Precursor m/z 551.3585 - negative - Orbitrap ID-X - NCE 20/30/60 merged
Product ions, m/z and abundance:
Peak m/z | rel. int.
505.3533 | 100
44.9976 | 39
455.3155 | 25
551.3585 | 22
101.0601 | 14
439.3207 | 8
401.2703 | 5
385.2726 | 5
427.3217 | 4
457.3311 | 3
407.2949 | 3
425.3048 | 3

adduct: [M+HCOO]-
formula: C30H50O6
class: Lipids and lipid-like molecules > Prenol lipids
np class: Terpenoids; Triterpenoids
smiles: CC1(C)CC2C3=CCC4C5(C)CCC(O)C(C)(CO)C5CCC4(C)C3(C)CC(O)C2(CO)C(O)C1O
reported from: Gymnema sylvestre, Camellia sasanqua, Camellia oleifera, among others
